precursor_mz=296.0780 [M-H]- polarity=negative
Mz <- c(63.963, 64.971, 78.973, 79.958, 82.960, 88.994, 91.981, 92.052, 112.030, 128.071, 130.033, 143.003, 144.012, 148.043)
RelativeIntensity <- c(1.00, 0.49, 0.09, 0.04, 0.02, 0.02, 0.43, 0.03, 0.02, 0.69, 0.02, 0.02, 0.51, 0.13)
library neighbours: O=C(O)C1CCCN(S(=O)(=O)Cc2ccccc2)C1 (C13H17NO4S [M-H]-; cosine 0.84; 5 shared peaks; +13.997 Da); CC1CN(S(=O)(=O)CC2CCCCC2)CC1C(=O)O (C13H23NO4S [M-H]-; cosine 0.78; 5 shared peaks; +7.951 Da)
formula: C11H17F2NO4S
fragments: 144.012 C5H6NO2S-; 128.071 C6H10NO2-; 91.981 CH2NO2S-; 64.971 HO2S-; 63.963 O2S-
smiles: O=C(O)C1CCCN(S(=O)(=O)CC2CC(F)(F)C2)C1
instrument: Bruker timsTOF Pro 2
collision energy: 60 eV
ccs: 158.4
